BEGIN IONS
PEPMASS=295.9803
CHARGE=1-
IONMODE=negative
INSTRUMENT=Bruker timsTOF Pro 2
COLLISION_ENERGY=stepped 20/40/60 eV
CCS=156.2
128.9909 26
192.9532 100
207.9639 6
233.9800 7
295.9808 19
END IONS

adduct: [M-H]-
neutral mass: 296.9874
formula: C9H9ClFNO5S
precursor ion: C9H8ClFNO5S-
fragments: 233.9800 C8H6ClFNO2S-; 192.9532 C6H3ClFO2S-; 128.9909 C6H3ClF-
smiles: O=C(O)C(CO)NS(=O)(=O)c1ccc(F)c(Cl)c1
name: (2R)-2-(3-chloro-4-fluorobenzenesulfonamido)-3-hydroxypropanoic acid
